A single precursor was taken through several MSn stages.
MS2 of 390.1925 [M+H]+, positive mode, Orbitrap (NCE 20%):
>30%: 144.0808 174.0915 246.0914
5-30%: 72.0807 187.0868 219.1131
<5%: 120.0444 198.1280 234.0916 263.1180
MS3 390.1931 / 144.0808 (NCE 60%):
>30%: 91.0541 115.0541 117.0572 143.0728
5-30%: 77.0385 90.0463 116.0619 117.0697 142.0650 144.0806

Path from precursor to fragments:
C22H24N5O2+, minus C12H14N4O2 gives C10H10N+
1. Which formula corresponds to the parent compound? C22H23N5O2
2. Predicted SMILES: CC(C)C(C(=O)NCCc1c[nH]c2ccccc12)n1nnc2ccccc2c1=O
3. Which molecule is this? EiM07-17983
